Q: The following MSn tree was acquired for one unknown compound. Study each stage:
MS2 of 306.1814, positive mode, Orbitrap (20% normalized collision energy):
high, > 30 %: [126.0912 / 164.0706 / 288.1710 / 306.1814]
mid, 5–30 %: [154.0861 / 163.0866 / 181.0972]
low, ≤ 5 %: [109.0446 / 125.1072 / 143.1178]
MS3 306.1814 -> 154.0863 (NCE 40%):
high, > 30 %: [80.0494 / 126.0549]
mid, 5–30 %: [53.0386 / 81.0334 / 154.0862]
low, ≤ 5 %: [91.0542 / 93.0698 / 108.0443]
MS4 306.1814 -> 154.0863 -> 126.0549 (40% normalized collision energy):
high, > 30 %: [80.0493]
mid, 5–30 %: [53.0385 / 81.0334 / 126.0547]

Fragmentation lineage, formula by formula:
C16H24N3O3+ -(C8H12N2O)-> C8H12NO2+ -(C2H4)-> C6H8NO2+
Ion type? [M+H]+
Formula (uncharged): C16H23N3O3
Canonical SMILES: CCOc1cccc(CC(=O)NC2CCC(=O)NC2(C)C)n1
